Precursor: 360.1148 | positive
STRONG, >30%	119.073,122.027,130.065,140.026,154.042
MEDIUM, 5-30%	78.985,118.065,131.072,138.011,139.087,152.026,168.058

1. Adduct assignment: [M+H]+
2. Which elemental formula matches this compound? C15H22ClN3O3S
3. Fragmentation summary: 154.042 C8H9ClN+, 140.026 C7H7ClN+, 122.027 C3H8NO2S+
4. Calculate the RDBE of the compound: 6
5. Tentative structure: CC(NS(C)(=O)=O)C(=O)N1CCCN(c2ccccc2Cl)CC1
6. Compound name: N-{1-[4-(2-chlorophenyl)-1,4-diazepan-1-yl]-1-oxopropan-2-yl}methanesulfonamide
7. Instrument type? Bruker timsTOF Pro 2
8. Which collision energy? 60 eV
9. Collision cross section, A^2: 174.4
